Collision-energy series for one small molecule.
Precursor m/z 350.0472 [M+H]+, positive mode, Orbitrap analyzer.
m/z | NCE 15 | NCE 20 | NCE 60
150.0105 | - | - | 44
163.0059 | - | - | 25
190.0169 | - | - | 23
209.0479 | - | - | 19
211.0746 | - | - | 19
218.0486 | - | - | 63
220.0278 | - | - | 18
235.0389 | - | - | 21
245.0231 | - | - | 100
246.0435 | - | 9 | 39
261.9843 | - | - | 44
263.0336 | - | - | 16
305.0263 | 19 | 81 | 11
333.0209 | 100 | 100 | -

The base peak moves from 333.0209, C14H10ClN4O2S+, at the lowest energy to 245.0231, C11H6ClN4O+, at the highest.
Product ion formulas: 333.0209 C14H10ClN4O2S+, 305.0263 C13H10ClN4OS+, 261.9843 C11H5ClN3OS+, 245.0231 C11H6ClN4O+. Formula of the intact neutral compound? C14H12ClN5O2S. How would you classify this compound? Organoheterocyclic compounds > Azoles > Pyrazoles. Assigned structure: c1cc(Cl)cc(-n2ncc3c(=O)[nH]c(SC(C)C(N)=O)nc32)c1. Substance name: HS38.
